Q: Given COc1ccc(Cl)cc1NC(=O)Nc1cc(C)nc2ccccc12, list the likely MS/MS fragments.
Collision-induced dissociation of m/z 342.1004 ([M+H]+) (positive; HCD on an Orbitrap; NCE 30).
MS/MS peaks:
strong (>30%): 159.0916 [C10H11N2+] 185.0710 [C11H9N2O+]
weak (<5%): 342.0999 [C18H17ClN3O2+] 160.0755
